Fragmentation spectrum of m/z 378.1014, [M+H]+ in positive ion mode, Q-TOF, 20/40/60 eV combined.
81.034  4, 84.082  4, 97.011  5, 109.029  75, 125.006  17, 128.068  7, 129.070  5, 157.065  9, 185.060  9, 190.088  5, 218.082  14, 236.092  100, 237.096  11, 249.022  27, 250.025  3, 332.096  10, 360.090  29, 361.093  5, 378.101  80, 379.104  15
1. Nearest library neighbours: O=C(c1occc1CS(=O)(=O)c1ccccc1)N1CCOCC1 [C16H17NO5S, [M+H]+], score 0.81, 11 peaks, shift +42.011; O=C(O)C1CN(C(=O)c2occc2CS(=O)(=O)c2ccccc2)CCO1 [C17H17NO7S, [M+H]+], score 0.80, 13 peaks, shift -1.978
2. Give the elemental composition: C18H19NO6S
3. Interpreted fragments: 360.090 C18H18NO5S+, 249.022 C12H9O4S+, 236.092 C12H14NO4+, 125.006 C6H5OS+, 109.029 C6H5O2+
4. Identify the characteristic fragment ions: 84.082 = tetrahydropyridinium (piperidine type)
5. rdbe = 10
6. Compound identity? 1-{3-[(benzenesulfonyl)methyl]furan-2-carbonyl}piperidine-3-carboxylic acid
7. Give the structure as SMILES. O=C(O)C1CCCN(C(=O)c2occc2CS(=O)(=O)c2ccccc2)C1
